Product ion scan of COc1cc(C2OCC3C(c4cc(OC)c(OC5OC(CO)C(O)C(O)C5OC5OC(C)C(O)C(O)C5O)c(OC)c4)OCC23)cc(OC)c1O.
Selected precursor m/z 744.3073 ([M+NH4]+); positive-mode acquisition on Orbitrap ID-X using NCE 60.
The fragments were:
217.0862 52 C13H13O3+
205.0861 16 C12H13O3+
190.0625 72 C11H10O3+
173.0600 95 C11H9O2+
167.0704 72 C9H11O3+
145.0648 98 C10H9O+
117.0698 44
115.0541 15 C9H7+
107.0489 22 C7H7O+
85.0282 100 C4H5O2+
71.0489 72 C4H7O+
